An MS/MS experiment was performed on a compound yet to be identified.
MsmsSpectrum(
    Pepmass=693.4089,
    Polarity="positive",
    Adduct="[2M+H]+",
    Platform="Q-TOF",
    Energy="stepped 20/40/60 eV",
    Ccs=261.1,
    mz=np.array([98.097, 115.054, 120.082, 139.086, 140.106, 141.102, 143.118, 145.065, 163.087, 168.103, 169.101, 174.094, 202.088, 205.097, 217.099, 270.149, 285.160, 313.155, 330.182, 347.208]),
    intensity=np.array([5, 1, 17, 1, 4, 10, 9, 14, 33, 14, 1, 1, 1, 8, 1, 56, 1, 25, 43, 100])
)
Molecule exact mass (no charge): 346.2005
Calculated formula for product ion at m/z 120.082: C8H10N+
State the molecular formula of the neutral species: C18H26N4O3
Determine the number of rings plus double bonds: 8
Q: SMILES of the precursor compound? Cc1cccc(C(CC(=O)N(CC(N)=O)C2CCCC2)NC(N)=O)c1
